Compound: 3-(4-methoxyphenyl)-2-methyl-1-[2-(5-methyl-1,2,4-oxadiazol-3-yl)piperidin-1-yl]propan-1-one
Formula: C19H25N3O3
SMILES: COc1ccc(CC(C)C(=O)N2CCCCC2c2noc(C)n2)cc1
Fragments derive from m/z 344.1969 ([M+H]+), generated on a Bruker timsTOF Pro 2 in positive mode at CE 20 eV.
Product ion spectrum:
> 344.1968 8.4
> 260.1634 2.2
> 168.1135 100.0
> 149.0963 12.3
> 121.0651 22.5
> 84.0809 36.1
Collision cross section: 177.1
